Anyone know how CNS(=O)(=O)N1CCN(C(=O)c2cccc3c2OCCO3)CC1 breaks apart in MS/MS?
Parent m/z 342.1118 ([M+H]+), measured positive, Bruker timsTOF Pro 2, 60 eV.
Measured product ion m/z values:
163.0396 100
137.0238 13
135.0452 10
121.0292 6
107.0496 19
107.0135 89
79.0550 13
77.0392 16
